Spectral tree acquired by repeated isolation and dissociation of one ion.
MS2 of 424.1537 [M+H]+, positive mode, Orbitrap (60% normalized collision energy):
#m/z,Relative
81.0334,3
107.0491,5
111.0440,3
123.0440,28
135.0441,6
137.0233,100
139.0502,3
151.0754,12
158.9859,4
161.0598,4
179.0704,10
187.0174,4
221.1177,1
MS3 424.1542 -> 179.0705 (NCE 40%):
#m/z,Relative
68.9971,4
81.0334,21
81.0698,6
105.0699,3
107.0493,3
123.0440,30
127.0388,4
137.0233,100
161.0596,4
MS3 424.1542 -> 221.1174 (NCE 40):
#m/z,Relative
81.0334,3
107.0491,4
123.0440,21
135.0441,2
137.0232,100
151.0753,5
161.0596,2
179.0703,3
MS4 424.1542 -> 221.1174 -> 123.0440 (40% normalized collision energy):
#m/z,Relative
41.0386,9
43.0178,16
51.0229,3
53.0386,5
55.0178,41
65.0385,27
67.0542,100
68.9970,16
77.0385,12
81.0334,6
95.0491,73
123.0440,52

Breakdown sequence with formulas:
C19H26N3O6S+ -(C9H15N3O3S)-> C10H11O3+
C19H26N3O6S+ -(C6H9N3O3S)-> C13H17O3+
{"formula": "C19H25N3O6S", "smiles": "CCCOc1ccc(C(=O)NS(=O)(=O)c2cnn3c2OCCC3)c(OCCC)c1"}
